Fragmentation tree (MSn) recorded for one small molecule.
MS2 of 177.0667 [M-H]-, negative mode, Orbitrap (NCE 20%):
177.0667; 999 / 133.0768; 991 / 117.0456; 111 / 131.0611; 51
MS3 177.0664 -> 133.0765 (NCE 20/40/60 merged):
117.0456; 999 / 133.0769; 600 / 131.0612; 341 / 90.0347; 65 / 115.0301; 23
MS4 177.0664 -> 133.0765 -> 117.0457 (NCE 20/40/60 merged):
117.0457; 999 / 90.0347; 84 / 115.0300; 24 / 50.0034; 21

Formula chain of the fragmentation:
C9H9N2O2- -(CO2)-> C8H9N2- -(CH4)-> C7H5N2-
Question: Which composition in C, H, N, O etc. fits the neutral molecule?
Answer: C9H10N2O2
Question: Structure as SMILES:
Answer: C1Cc2ncncc2CC1C(=O)O
